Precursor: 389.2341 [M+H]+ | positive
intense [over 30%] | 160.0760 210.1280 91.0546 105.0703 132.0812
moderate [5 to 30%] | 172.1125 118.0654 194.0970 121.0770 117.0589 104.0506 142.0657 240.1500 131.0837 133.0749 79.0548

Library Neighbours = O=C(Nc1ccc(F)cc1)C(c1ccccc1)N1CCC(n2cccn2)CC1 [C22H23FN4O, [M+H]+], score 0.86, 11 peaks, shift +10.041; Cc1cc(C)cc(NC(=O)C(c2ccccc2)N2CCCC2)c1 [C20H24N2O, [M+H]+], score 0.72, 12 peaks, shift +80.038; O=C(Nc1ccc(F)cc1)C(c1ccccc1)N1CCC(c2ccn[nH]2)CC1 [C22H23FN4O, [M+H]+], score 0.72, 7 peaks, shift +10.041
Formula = C24H28N4O
Diagnostic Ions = 91.0546 = benzyl/tropylium
Rdbe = 13
Smiles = Cc1cc(C)cc(NC(=O)C(c2ccccc2)N2CCC(n3cccn3)CC2)c1
Instrument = Bruker timsTOF Pro 2
Collision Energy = 60 eV
Ccs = 201.2
